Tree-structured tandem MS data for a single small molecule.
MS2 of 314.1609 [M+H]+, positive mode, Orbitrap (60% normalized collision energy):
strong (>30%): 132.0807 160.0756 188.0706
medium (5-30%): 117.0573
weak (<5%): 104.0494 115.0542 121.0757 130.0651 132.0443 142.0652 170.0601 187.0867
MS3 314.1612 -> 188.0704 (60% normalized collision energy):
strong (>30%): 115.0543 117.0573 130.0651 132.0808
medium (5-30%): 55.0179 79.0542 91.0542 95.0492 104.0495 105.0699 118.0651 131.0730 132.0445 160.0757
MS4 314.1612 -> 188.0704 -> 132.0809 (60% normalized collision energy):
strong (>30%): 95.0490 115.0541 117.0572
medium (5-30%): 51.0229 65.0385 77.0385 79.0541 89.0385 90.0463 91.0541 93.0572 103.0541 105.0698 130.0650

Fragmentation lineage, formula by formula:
C16H20N5O2+ -(C5H10N4)-> C11H10NO2+ -(C2O2)-> C9H10N+
Write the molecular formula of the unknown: C16H19N5O2
SMILES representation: CC(NC(=O)c1ccccc1N1CCCC1=O)c1nncn1C
